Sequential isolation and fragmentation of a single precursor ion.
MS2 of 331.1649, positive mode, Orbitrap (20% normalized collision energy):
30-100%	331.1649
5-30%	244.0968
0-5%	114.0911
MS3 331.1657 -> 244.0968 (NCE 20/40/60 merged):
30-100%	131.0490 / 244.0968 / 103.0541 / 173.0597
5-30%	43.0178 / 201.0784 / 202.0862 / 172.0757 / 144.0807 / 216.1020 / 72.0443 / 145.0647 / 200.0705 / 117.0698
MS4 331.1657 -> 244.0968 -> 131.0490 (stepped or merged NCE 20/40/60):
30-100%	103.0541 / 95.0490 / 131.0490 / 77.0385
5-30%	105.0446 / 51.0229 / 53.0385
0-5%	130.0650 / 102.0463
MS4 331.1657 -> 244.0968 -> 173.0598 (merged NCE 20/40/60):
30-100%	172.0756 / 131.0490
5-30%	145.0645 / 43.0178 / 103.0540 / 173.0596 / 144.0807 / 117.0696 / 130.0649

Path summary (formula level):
C18H23N2O4+ -(C4H9NO)-> C14H14NO3+ -(C5H7NO2)-> C9H7O+
C18H23N2O4+ -(C4H9NO)-> C14H14NO3+ -(C3H5NO)-> C11H9O2+
The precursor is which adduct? [M+H]+
Neutral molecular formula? C18H22N2O4
Deduced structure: CC(=O)C1=C(O)C(=O)N(CCN2CCOCC2)C1c1ccccc1
